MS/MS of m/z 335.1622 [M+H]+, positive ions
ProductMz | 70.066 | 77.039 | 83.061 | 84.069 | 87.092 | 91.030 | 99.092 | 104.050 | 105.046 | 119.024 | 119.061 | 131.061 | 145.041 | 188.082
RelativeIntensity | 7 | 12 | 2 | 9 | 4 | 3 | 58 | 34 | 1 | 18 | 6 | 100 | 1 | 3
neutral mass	334.1542
formula	C18H18N6O
fragments	131.061 C8H7N2+; 119.024 C6H3N2O+; 99.092 C5H11N2+
smiles	N#Cc1c[nH]c(C(=O)N2CCN(Cc3nc4ccccc4[nH]3)CC2)c1
name	5-{4-[(1H-1,3-benzodiazol-2-yl)methyl]piperazine-1-carbonyl}-1H-pyrrole-3-carbonitrile
instrument	Bruker timsTOF Pro 2
collision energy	60 eV
ccs	186.8
